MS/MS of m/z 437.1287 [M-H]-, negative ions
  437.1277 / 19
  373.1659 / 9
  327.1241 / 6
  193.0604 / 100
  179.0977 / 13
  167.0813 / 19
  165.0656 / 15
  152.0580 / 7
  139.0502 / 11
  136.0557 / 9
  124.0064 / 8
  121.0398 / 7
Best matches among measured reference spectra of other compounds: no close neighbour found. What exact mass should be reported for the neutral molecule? 438.1373. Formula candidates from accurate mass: C17H20ClF5N6 (+0.4 ppm), C19H23FN4O5S (-3.1 ppm), C13H21F2N8O5P (+4.4 ppm); 129 CHNOPSFCl formulas within 5 ppm. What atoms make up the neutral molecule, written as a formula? C19H23FN4O5S. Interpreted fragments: 193.0604 C9H9N2O3-; 167.0813 C8H11N2O2-; 165.0656 C8H9N2O2-. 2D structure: CCOC(=O)C1=CN(CC(=O)N2CCN(c3ccc(F)cc3)CC2)S(=O)(=O)N=C1C. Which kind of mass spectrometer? Orbitrap ID-X. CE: 30% (normalized).
